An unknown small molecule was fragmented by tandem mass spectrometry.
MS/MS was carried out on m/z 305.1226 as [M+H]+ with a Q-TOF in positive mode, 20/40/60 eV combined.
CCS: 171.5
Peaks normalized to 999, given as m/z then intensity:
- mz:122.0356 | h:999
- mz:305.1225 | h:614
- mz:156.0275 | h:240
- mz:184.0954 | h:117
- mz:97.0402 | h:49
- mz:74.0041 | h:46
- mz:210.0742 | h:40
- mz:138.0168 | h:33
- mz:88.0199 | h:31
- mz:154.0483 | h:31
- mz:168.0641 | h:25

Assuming [M+H]+, what neutral mass results? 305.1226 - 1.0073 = 304.1153 Da.
At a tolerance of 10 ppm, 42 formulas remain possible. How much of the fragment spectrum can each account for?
C12H15F3N4O2 +2.0 ppm, 100%
C10H12N10O2 +2.8 ppm, 100%
C14H16N4O4 -6.0 ppm, 100%
C11H17FN4O5 -9.8 ppm, 100%
Fragment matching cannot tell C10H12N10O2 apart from C12H15F3N4O2; the correct formula is C12H15F3N4O2 (+2.0 ppm, RDBE 6).
Top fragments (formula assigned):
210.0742 C8H11F3NO2+, loss of C4H5N3
184.0954 C7H13F3NO+, loss of C5H3N3O
156.0275 C4H5F3NO2+, loss of C8H11N3
154.0483 C5H7F3NO+, loss of C7H9N3O
138.0168 C4H3F3NO+, loss of C8H13N3O
Annotated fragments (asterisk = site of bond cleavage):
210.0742 *C(=O)N1CC(C(F)(F)F)OC(C)(C)C1
184.0954 *N1CC(C(F)(F)F)OC(C)(C)C1
Answer: C12H15F3N4O2, N1(C(=O)Nc2ccnnc2)CC(C(F)(F)F)OC(C)(C)C1
The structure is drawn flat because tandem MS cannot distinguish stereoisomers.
